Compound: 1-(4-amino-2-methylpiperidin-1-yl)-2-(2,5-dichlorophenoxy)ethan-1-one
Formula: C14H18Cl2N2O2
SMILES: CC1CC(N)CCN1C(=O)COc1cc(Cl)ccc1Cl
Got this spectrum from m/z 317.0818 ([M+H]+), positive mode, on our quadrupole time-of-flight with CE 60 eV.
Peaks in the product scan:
[74.015, 5] "C6H2+";[75.023, 6] "C6H3+";[77.040, 6] "C6H5+";[82.066, 8] "C5H8N+";[94.066, 4] "C6H8N+";[96.081, 5] "C6H10N+";[98.097, 5] "C6H12N+";[108.985, 18] "C6H2Cl+";[110.097, 4] "C7H12N+";[111.000, 50] "C6H4Cl+";[112.008, 14] "C6H5Cl+";[129.011, 4] "C6H6ClO+";[144.961, 100] "C6H3Cl2+";[146.977, 9] "C6H5Cl2+";[172.968, 28];[174.971, 5] "C7H5Cl2O+"
Collision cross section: 172.5
